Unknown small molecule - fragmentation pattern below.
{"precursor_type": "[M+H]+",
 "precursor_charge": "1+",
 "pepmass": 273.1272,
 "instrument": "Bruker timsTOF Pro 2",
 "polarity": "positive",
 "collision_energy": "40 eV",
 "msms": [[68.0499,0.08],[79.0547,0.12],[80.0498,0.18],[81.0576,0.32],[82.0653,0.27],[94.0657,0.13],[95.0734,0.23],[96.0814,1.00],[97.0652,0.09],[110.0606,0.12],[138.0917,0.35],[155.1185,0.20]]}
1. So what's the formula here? C12H20N2O3S
2. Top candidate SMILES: Cc1noc(C)c1CC(C)NS(=O)(=O)C1CCC1
